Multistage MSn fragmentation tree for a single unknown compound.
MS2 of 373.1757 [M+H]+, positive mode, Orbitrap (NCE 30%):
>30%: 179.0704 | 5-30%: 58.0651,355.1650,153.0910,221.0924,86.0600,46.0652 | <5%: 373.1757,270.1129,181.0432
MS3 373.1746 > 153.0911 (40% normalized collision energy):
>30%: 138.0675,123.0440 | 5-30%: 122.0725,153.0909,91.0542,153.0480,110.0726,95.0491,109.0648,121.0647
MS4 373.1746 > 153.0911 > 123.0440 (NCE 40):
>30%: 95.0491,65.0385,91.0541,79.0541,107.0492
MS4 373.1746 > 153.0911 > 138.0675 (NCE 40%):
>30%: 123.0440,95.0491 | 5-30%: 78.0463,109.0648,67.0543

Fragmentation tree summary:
C20H25N2O5+ -(C11H12N2O3)-> C9H13O2+ -(C2H6)-> C7H7O2+
C20H25N2O5+ -(C11H12N2O3)-> C9H13O2+ -(CH3)-> C8H10O2+
{"formula": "C20H24N2O5", "smiles": "COc1cc(C(=O)Nc2cccc(OCC(=O)N(C)C)c2)cc(OC)c1C"}
